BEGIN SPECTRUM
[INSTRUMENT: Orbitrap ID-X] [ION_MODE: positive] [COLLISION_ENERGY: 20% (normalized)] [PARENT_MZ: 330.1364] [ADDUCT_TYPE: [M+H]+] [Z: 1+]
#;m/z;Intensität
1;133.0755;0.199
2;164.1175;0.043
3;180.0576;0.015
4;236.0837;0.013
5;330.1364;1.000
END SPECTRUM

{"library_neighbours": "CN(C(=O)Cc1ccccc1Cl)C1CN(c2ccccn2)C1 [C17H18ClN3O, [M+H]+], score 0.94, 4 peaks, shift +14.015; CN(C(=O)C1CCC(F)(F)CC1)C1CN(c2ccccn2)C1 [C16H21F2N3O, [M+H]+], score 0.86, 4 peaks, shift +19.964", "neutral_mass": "329.1295", "formula": "C18H20ClN3O", "fragments": "164.1175 C9H14N3+, 133.0755 C8H9N2+", "smiles": "CN(C(=O)CCc1cccc(Cl)c1)C1CN(c2ccccn2)C1"}
